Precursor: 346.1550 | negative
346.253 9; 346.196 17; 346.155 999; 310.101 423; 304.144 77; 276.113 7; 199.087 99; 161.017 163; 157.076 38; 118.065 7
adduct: [M-H]-
neutral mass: 347.1634
candidate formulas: C16H22ClN7 (-0.7 ppm), C13H25N5O4S (-1.3 ppm), C21H21N3O2 (-3.2 ppm), C14H26N3O5P (+3.7 ppm), C13H23ClFN7O (-4.0 ppm); 24 CHNOPSFCl formulas within 5 ppm
formula: C21H21N3O2
smiles: O=C(C)Nc1cc(C(=O)NC(C)c2ccccc2)c2ccc(C)nc2c1
name: 7-ACETAMIDO-2-METHYL-N-(1-PHENYLETHYL)QUINOLINE-5-CARBOXAMIDE
instrument: Orbitrap ID-X
collision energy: NCE 20
